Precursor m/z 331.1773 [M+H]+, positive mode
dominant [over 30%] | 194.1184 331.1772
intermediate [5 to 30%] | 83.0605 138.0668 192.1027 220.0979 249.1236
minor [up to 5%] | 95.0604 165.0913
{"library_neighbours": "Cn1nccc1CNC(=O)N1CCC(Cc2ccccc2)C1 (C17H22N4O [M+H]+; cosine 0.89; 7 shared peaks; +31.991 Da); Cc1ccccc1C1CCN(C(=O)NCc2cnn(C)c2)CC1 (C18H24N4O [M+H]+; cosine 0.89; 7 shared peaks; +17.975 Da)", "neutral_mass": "330.1692", "formula": "C17H22N4O3", "smiles": "C(=O)(NCc1ccnn1C)N1CCc2cc(OC)c(OC)cc2C1", "instrument": "Bruker timsTOF Pro 2", "collision_energy": "20 eV", "ccs": "174.4"}
